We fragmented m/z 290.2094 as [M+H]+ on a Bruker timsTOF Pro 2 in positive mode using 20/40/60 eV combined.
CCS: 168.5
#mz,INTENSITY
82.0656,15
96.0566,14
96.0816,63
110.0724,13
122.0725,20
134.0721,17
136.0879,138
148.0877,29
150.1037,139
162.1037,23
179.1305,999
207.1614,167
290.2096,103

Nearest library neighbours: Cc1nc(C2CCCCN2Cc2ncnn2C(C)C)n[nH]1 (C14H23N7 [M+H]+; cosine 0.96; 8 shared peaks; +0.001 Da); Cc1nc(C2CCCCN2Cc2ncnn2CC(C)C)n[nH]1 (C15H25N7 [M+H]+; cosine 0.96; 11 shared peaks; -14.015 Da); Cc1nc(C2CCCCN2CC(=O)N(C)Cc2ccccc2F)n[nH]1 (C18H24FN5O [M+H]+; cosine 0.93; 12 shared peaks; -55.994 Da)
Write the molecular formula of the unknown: C14H23N7
Major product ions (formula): 207.1614 C11H19N4+; 179.1305 C9H15N4+; 150.1037 C8H12N3+; 136.0879 C7H10N3+; 96.0816 C6H10N+
Number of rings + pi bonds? 7
What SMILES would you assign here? CCCn1ncnc1CN1CCCCC1c1n[nH]c(C)n1
Which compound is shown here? 2-(5-methyl-1H-1,2,4-triazol-3-yl)-1-[(1-propyl-1H-1,2,4-triazol-5-yl)methyl]piperidine
